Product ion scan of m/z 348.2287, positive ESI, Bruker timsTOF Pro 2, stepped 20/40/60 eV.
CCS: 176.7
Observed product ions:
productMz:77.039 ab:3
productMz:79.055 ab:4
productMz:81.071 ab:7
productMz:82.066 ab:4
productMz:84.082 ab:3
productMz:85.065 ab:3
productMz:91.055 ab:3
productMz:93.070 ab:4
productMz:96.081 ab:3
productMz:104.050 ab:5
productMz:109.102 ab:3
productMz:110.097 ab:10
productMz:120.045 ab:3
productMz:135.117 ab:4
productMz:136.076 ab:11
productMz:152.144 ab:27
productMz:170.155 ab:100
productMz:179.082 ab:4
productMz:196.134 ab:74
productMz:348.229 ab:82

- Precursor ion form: [M+H]+
- Neutral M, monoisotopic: 347.2209
- Assign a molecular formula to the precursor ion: C19H30N3O3+
- Major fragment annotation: 196.134 C11H18NO2+; 170.155 C10H20NO+; 152.144 C10H18N+
- What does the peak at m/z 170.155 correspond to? C10H20NO+
- Neutral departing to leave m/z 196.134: C8H12N2O
- Write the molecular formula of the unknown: C19H29N3O3
- RDBE: 7
- What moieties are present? methoxy, urea, pyridine, piperidine
- Tentative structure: COc1ncccc1CCNC(=O)N1CCC(C2CCCCO2)CC1
- Name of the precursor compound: N-[2-(2-methoxypyridin-3-yl)ethyl]-4-(oxan-2-yl)piperidine-1-carboxamide
